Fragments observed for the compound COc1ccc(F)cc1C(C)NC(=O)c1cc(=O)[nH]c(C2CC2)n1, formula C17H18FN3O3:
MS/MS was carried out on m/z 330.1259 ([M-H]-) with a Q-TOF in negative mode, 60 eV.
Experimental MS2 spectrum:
big peaks [30-100%]: [66.0356, 111.0263 [C6H4FO-], 135.0560 [C7H7N2O-], 188.0460 [C9H6N3O2-]]
mid-size peaks [5-30%]: [93.0095 [C4HN2O-], 109.0404 [C5H5N2O-], 133.0388 [C7H5N2O-], 133.0426, 188.0528]
small peaks [0-5%]: [66.0001, 68.0139 [C3H2NO-], 108.0461, 118.0323, 152.0482, 160.0591]
CCS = 185.1
